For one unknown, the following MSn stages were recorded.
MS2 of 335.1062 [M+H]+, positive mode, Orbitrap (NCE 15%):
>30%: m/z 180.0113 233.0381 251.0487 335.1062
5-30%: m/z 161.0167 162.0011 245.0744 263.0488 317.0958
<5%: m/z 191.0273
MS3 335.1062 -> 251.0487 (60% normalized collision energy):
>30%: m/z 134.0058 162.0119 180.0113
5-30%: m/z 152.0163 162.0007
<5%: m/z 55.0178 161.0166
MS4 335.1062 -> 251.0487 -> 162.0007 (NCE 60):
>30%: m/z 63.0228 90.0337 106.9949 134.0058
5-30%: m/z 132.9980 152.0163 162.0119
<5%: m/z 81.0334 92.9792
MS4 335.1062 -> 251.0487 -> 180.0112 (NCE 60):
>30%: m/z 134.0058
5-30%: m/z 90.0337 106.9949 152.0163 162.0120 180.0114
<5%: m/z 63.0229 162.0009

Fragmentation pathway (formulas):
C16H19N2O4S+ -(C5H8O)-> C11H11N2O3S+ -(C3H7NO2)-> C8H4NOS+
1. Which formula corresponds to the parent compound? C16H18N2O4S
2. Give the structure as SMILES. O=C(O)CCN(C(=O)c1cccc2scnc12)C1CCOCC1
3. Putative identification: 3-[1-(1,3-benzothiazol-4-yl)-N-(oxan-4-yl)formamido]propanoic acid
